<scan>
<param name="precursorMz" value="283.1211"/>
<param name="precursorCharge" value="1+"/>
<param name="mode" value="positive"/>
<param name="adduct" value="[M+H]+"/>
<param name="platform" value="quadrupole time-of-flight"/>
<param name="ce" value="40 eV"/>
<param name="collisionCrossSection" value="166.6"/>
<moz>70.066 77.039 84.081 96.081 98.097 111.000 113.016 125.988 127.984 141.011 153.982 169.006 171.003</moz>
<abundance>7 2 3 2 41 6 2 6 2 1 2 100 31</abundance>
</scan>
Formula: C14H19ClN2O2
Groups: amide, methoxy, tertiary amine, benzene ring, pyrrolidine, aryl chloride
Smiles: C1CCC(CNC(=O)c2ccc(Cl)cc2OC)N1C
